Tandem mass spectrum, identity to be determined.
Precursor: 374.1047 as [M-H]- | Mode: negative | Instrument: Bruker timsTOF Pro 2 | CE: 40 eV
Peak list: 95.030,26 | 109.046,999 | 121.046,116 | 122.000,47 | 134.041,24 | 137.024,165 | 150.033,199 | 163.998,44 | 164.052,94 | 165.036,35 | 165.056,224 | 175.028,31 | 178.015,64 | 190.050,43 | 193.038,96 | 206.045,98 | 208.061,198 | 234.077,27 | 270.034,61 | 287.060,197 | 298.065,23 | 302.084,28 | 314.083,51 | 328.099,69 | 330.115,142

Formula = C19H18FNO6
Smiles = COc1cc(C(=O)NC(Cc2ccc(F)cc2)C(=O)O)cc2c1OCCO2
